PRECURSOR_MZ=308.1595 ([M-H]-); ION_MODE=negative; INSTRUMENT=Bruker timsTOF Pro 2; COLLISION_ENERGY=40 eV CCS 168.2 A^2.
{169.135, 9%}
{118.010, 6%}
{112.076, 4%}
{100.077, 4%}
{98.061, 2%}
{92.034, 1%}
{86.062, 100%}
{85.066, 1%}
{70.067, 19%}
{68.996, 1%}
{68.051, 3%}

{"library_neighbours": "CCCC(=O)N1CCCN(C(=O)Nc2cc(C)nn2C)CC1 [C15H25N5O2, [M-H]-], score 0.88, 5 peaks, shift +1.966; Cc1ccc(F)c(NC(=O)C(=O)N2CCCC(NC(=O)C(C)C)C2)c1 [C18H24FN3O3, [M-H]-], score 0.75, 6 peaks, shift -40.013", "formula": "C13H22F3N3O2", "fragments": "169.135 C9H17N2O-; 118.010 C4H2F2NO-; 112.076 C6H10NO-; 86.062 C4H8NO-; 70.067 C4H8N-", "groups": "amide; urea; trifluoromethyl", "smiles": "CC(C)C(=O)N1CCCN(C(=O)NC(C)C(F)(F)F)CC1"}
